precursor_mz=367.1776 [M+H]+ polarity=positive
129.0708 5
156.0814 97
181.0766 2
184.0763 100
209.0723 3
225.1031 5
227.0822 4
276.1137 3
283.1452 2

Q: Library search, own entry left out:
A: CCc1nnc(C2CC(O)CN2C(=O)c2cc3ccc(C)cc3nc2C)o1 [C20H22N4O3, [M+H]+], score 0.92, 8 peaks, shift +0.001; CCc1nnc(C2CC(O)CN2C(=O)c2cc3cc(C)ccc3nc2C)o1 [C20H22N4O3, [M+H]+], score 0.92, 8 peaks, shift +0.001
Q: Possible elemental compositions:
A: C20H22N4O3 (+3.1 ppm), C17H26N4O3S (-6.1 ppm), C14H27ClN4O5 (+9.1 ppm); 62 CHNOPSFCl formulas within 10 ppm
Q: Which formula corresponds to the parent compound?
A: C20H22N4O3
Q: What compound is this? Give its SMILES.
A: C1C(OC)CC(c2nnc(C)o2)N1C(=O)c1cc2cc(C)ccc2nc1C
Q: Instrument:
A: Bruker timsTOF Pro 2
Q: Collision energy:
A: 40 eV
Q: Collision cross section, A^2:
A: 187.6
